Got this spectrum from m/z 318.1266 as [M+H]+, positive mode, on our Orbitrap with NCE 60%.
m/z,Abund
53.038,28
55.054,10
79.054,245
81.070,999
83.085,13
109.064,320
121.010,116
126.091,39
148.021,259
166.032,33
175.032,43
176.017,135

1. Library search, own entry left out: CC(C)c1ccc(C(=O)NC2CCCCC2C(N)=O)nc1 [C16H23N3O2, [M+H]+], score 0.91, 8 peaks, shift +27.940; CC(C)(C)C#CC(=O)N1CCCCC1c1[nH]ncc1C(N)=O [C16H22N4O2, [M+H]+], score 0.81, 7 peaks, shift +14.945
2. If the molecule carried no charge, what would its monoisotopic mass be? 317.1198
3. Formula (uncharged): C16H19N3O2S
4. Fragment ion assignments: 176.017 C9H6NOS+; 148.021 C8H6NS+; 109.064 C7H9O+; 81.070 C6H9+; 79.054 C6H7+
5. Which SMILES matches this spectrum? NC(=O)C1CCCCC1NC(=O)Cc1nsc2ccccc12
